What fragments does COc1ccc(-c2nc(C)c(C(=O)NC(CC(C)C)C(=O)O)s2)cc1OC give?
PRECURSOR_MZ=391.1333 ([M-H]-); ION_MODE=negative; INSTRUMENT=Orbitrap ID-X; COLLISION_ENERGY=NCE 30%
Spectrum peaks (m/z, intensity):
41.998	20
70.995	999
156.065	71
196.042	25
234.058	467
278.047	25
289.112	29
304.136	37
